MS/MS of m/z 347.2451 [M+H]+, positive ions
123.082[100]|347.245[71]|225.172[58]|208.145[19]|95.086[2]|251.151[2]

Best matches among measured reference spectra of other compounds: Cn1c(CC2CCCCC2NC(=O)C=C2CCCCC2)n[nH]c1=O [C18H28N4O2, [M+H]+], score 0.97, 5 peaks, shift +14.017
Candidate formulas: C16H31FN4O3 (-0.6 ppm), C19H30N4O2 (+2.7 ppm), C19H38OS2 (+4.1 ppm), C12H27FN10O (+7.2 ppm), C17H29F3N4 (+9.8 ppm); 16 CHNOPSFCl formulas within 10 ppm
Formula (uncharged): C19H30N4O2
What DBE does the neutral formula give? 7
Which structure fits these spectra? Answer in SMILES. Cn1nc(CC2CCCCC2NC(=O)C=C2CCCCC2)n(C)c1=O
Instrument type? Bruker timsTOF Pro 2
CE: 20 eV
CCS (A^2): 192.9
